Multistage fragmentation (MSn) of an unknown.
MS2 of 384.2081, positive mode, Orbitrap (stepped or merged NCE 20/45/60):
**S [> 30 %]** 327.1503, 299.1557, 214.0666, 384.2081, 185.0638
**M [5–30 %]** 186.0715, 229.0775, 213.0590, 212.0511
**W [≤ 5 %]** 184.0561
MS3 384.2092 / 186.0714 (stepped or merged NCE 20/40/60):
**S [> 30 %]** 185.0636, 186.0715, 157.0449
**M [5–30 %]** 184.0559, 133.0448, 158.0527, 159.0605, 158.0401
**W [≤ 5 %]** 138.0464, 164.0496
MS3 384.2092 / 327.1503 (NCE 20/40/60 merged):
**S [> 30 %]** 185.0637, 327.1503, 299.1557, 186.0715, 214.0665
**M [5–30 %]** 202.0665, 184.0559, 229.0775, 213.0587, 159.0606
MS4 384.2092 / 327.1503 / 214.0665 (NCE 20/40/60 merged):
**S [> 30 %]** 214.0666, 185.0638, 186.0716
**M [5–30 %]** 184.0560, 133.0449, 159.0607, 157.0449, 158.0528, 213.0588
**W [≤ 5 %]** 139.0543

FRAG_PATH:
C22H27FN3O2+, minus C10H18N2O2 gives C12H9FN+
C22H27FN3O2+, minus C3H7N gives C19H20FN2O2+, minus C6H11NO gives C13H9FNO+
adduct	[M+H]+
formula	C22H26FN3O2
smiles	Cc1c(F)cc(C(=O)NC2CC2)cc1-c1ccc(C(=O)NCC(C)(C)C)cn1
name	Losmapimod
